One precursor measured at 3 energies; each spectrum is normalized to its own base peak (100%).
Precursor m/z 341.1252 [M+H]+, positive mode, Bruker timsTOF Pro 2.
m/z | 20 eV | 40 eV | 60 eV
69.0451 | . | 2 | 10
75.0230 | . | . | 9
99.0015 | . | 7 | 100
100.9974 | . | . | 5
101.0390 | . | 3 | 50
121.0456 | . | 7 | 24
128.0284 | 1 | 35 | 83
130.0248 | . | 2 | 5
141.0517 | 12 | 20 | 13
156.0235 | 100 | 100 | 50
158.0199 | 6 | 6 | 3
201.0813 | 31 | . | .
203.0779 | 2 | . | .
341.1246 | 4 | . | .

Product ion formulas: 201.0813 C7H13N4OS+, 141.0517 C8H7F2+, 101.0390 C8H5+, 99.0015 C3H3N2S+
Molecular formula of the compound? C15H18F2N4OS
What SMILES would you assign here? Cc1nnc(SC(C)c2ccc(F)cc2F)n1CC(=O)N(C)C
